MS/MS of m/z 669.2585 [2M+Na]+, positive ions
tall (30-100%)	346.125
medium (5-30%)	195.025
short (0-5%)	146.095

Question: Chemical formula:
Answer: C14H20F3NO4
Question: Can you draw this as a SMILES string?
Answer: C(OC(C)C(=O)N1C(C(=O)O)CC2CCCCC21)C(F)(F)F
Question: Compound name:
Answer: 1-[2-(2,2,2-trifluoroethoxy)propanoyl]-octahydro-1H-indole-2-carboxylic acid
Question: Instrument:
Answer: Bruker timsTOF Pro 2
Question: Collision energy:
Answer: 60 eV
Question: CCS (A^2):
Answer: 242.0
